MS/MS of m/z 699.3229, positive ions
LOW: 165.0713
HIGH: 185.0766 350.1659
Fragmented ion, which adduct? [2M+H]+. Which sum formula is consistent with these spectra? C21H20FN3O. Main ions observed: 350.1659 C21H21FN3O+; 185.0766 C13H10F+. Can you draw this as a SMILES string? O=C(NC(c1ccccc1)c1ccc(F)cc1)C1CCCc2[nH]cnc21. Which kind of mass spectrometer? Bruker timsTOF Pro 2. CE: stepped 20/40/60 eV. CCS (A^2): 268.0.
